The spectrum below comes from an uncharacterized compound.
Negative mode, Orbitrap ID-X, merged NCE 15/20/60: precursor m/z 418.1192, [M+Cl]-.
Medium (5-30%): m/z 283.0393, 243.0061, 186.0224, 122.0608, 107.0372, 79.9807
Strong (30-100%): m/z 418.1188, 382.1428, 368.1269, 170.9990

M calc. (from [M+Cl]-): 418.1192 - 34.9694 = 383.1498 Da
My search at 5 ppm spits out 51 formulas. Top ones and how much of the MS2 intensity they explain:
C10H22FN9O4S -0.4 ppm, 98%
C11H26N7O4PS -1.7 ppm, 100%
C17H25N3O5S -4.4 ppm, 100%
Fragment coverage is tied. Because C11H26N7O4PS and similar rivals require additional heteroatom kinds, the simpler C17H25N3O5S is chosen (-4.4 ppm; RDBE 7).
Annotated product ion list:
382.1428 C17H24N3O5S-, loss of hydrogen chloride (ClH)
368.1269 C16H22N3O5S-, loss of CH3Cl
283.0393 C11H11N2O5S-, loss of C6H14ClN
186.0224 C7H8NO3S-, loss of C10H17ClN2O2
122.0608 C7H8NO-, loss of C10H17ClN2O4S
79.9807 H2NO2S-, loss of C17H23ClN2O3
Q: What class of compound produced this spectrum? Benzenoids > Benzene and substituted derivatives > Benzenesulfonamides
On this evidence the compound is Veralipride (C17H25N3O5S), SMILES O=S(N)(=O)c1cc(OC)c(OC)c(C(=O)NCC2CCCN2CC=C)c1.
